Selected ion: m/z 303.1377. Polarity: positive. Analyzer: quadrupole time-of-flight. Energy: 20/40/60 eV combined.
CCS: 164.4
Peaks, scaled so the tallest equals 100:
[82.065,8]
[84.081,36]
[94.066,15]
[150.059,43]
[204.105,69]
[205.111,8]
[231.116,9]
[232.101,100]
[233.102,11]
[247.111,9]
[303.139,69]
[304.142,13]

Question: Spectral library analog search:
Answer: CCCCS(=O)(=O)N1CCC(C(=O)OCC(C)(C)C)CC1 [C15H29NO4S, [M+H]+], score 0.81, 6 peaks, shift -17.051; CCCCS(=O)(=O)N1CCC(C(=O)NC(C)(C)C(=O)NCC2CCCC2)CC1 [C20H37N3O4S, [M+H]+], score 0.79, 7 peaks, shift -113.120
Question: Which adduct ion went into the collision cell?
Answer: [M+H-H2O]+
Question: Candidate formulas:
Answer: C11H18F2N6O3 (+0.4 ppm), C13H24N2O5S (+1.2 ppm), C14H25FN2OS2 (+5.5 ppm); 43 CHNOPSFCl formulas within 10 ppm
Question: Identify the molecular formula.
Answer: C13H24N2O5S
Question: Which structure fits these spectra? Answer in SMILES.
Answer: CCCCS(=O)(=O)N1CCC(C(=O)NCCC(=O)O)CC1
